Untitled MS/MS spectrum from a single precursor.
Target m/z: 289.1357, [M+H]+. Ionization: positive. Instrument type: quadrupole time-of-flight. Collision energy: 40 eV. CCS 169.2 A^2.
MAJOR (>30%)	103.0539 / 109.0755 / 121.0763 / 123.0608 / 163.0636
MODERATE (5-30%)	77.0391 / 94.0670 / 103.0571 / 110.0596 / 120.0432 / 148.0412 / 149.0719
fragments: 123.0608 C8H8F+, 109.0755 C6H9N2+, 103.0539 C8H7+
diagnostic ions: 77.0391 = phenyl
formula: C16H17FN2O2
smiles: CC(Nc1cccc(NC(=O)CO)c1)c1cccc(F)c1
